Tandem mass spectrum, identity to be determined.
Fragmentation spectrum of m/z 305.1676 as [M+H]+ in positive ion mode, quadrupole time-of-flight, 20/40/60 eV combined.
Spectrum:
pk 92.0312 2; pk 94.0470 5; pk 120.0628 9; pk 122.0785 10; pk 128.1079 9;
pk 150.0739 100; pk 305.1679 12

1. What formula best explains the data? C14H22F2N2O3
2. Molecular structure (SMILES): O=C(C1COCCN1CC(F)F)N1C2CCC1C(CO)C2
